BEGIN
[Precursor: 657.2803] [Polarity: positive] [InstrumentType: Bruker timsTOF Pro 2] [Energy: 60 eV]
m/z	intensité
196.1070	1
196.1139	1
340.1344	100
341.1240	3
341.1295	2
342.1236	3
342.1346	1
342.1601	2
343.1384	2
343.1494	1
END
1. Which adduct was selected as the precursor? [2M+Na]+
2. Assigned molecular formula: C18H23NO2S
3. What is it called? N-({1H,1aH,2H,3H,7bH-cyclopropa[a]naphthalen-1-yl}methyl)-4-hydroxythiane-4-carboxamide
4. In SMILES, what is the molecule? C12CCc3ccccc3C1C2CNC(=O)C1(O)CCSCC1
